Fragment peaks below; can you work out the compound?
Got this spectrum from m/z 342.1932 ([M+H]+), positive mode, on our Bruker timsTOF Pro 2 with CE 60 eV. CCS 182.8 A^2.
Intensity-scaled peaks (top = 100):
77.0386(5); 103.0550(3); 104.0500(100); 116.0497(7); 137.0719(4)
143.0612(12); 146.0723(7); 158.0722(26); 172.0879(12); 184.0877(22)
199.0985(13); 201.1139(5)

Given [M+H]+, one obtains M = 342.1932 - 1.0073 = 341.1859 Da.
32 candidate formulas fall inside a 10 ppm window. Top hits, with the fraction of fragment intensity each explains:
C18H23N5O2 +2.2 ppm, 100%
C13H21F2N9 -8.4 ppm, 92%
C23H23N3 -9.6 ppm, 90%
Unlike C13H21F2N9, C18H23N5O2 can explain m/z 137.0719, namely as C7H9N2O+.
Top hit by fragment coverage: C18H23N5O2 [+2.2 ppm, RDBE 10]
Sub-formulas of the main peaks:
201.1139 C11H13N4+, loss of C7H11NO2
199.0985 C11H11N4+, loss of C7H13NO2
184.0877 C11H10N3+, loss of C7H14N2O2
172.0879 C10H10N3+, loss of C8H14N2O2
158.0722 C9H8N3+, loss of C9H16N2O2
146.0723 C8H8N3+, loss of C10H16N2O2
143.0612 C9H7N2+, loss of C9H17N3O2
Substructures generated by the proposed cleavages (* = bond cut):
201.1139 *N1CCn2c(nnc2-c2ccccc2)C1
199.0985 *N1CCn2c(nnc2-c2ccccc2)C1
184.0877 *CCn1c(C*)nnc1-c1ccccc1
146.0723 *c1nnc(-c2ccccc2)n1*
These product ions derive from COC1(CNC(=O)N2CCn3c(nnc3-c3ccccc3)C2)CCC1, molecular formula C18H23N5O2.
